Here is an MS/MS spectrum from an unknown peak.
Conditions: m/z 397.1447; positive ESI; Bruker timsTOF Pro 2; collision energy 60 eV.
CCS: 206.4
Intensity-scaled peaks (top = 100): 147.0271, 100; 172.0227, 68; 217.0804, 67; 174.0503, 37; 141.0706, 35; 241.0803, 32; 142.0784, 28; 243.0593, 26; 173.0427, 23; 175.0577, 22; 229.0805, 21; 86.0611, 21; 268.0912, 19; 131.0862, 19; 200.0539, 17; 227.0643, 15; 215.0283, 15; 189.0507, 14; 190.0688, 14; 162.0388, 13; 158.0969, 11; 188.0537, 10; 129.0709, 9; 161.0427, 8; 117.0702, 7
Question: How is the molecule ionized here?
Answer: [M+H]+
Question: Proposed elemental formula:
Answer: C19H20N6O2S
Question: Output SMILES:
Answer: CN(C)C(=O)Cn1cc(C(=O)Nc2nc(-c3ccc4c(c3)CCC4)cs2)nn1
